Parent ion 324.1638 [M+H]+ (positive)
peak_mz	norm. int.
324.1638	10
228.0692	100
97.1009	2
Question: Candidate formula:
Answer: C17H25NO3S
Question: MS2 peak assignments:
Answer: 228.0692 C10H14NO3S+
Question: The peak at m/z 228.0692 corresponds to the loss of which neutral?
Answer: C7H12
Question: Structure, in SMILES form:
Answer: Cc1ccc(S(=O)(=O)CC(=O)NC2CCCCCC2)cc1C
Question: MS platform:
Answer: Orbitrap ID-X
Question: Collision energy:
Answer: 15% (normalized)
